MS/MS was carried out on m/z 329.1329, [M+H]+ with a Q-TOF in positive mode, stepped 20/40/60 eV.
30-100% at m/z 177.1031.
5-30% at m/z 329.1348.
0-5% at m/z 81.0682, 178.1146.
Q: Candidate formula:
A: C13H15F3N6O
Q: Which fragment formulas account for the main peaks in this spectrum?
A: 177.1031 C10H13N2O+
Q: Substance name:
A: 3-cyclohexyl-N-[5-(trifluoromethyl)-4H-1,2,4-triazol-3-yl]-1H-pyrazole-5-carboxamide
Q: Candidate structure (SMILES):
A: O=C(Nc1nnc(C(F)(F)F)[nH]1)c1cc(C2CCCCC2)n[nH]1
